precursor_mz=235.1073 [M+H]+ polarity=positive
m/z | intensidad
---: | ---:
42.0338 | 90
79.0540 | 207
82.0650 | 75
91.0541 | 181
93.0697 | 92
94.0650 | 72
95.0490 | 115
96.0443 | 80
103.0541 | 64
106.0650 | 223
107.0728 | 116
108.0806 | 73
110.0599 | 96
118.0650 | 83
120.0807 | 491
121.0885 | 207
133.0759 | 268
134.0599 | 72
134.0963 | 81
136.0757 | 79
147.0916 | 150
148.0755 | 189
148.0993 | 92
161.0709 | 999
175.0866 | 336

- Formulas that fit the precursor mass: C10H16F2N2S (-0.9 ppm), C12H14N2O3 (-1.8 ppm), C7H15ClN6O (+1.9 ppm), C6H15N6O2P (+2.6 ppm); 5 CHNOPSFCl formulas within 5 ppm
- What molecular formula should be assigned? C12H14N2O3
- Main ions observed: 175.0866 C10H11N2O+, 161.0709 C9H9N2O+, 133.0759 C8H9N2+
- Canonical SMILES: c12c(C)noc1nc(C)c(CCC(=O)O)c2C
- Instrument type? Orbitrap ID-X
- Collision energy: 60% (normalized)
